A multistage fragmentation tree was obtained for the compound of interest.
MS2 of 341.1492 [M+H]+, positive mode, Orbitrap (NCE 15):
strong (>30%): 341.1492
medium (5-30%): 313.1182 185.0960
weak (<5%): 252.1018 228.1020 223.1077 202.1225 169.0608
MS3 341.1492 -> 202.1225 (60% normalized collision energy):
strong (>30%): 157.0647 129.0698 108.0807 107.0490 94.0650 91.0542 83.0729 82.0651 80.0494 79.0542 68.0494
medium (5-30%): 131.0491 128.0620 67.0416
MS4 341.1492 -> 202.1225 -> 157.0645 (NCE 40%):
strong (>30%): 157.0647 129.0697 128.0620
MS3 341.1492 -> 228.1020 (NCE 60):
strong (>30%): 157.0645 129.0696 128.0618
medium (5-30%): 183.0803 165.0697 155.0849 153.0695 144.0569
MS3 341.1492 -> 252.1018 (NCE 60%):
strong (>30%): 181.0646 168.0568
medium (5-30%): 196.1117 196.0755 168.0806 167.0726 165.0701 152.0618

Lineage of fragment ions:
C19H21N2O4+ -(C6H5NO3)-> C13H16NO+ -(C2H7N)-> C11H9O+
C19H21N2O4+ -(C5H7NO2)-> C14H14NO2+
formula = C19H20N2O4
smiles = CCOc1nc(C(=O)N2CCCC3(C=Cc4ccccc4O3)C2)co1
